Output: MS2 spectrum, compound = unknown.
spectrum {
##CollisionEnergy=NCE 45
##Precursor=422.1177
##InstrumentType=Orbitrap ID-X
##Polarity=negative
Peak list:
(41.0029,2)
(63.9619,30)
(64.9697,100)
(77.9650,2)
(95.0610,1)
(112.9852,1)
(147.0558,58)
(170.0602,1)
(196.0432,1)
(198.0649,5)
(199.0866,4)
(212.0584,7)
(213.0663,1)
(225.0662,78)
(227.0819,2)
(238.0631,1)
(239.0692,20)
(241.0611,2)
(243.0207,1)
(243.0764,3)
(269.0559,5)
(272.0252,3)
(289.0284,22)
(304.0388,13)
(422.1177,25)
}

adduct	[M-H]-
precursor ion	C22H20N3O4S-
formula	C22H21N3O4S
smiles	Cc1ccc(CNS(=O)(=O)c2ccc3c(c2)C(=O)N(C)c2ncccc2O3)cc1C
